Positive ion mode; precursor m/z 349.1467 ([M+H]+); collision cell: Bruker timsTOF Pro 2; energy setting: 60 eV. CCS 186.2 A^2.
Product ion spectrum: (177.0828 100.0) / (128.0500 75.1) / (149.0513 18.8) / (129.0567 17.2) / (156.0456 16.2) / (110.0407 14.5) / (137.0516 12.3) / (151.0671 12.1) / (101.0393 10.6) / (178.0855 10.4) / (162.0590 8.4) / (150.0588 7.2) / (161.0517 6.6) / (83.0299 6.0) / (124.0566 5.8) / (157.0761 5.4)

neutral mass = 348.1386
formula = C20H17FN4O
rdbe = 14
groups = amide, benzene ring, pyridine, imidazole, aryl fluoride
smiles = Cn1c(CCNC(=O)c2ccc3ncccc3c2)nc2c(F)cccc21
